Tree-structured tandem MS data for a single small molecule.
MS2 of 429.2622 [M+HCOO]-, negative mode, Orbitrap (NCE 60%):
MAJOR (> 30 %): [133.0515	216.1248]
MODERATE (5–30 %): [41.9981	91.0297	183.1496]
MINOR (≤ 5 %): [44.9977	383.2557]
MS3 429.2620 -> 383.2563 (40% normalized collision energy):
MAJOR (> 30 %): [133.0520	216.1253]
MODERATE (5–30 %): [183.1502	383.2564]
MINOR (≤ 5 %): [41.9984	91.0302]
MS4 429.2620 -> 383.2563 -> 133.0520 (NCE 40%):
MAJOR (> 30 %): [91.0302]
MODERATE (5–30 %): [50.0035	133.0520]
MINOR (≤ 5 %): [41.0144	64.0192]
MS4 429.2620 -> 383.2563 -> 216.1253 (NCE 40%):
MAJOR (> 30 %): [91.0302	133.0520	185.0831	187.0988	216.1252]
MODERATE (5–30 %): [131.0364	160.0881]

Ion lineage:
C22H33N6O3- -(CH2O2)-> C21H31N6O- -(C15H26N2O)-> C6H5N4-
C22H33N6O3- -(CH2O2)-> C21H31N6O- -(C10H17NO)-> C11H14N5-
FORMULA: C21H32N6O
SMILES: CC(C)CN1CCCC(C(=O)NCC(Nc2ncnn3cccc23)C2CC2)C1
